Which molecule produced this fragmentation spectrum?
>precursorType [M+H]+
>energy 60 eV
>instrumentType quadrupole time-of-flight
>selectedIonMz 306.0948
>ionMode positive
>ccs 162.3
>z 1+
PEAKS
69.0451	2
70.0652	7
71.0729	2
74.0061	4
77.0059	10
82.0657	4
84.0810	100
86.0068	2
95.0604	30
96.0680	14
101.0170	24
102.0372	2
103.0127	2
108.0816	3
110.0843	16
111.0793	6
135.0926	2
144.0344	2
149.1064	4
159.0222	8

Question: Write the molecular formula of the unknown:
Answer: C11H19N3O3S2
Question: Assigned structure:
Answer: O=S(=O)(c1cn(C)c(C)n1)N1CCS(=O)C(C)(C)C1
Question: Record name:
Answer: 4-[(1,2-dimethyl-1H-imidazol-4-yl)sulfonyl]-2,2-dimethyl-1lambda4-thiomorpholin-1-one
